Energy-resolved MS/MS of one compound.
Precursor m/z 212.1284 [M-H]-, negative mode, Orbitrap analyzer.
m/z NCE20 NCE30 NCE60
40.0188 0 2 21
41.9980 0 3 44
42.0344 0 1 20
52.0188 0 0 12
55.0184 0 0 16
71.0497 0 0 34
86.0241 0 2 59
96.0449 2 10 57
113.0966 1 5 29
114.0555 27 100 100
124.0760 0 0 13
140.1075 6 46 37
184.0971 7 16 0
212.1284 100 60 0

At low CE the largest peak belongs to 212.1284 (C11H18NO3-); by high CE, 114.0555 (C5H8NO2-) is largest.
fragments: 184.0971 C9H14NO3-, 140.1075 C8H14NO-, 124.0760 C7H10NO-, 114.0555 C5H8NO2-, 96.0449 C5H6NO-, 86.0241 C3H4NO2-, 71.0497 C4H7O-, 55.0184 C3H3O-
formula: C11H19NO3
name: 1-(2,3-dimethylbutanamido)cyclobutane-1-carboxylic acid
smiles: CC(C)C(C)C(=O)NC1(C(=O)O)CCC1
